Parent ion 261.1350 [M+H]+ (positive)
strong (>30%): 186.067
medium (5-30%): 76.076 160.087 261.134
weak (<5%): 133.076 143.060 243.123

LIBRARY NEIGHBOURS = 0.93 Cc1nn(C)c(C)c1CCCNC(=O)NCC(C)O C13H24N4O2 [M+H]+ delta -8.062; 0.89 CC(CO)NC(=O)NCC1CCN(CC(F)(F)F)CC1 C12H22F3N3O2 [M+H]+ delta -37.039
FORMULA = C13H16N4O2
NEUTRAL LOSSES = H2O (water) to 243.123
GROUPS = alcohol, urea, benzene ring, pyrazole
SMILES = O=C(NCCCO)Nc1cnn(-c2ccccc2)c1
INSTRUMENT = Bruker timsTOF Pro 2
COLLISION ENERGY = 20 eV
CCS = 165.0
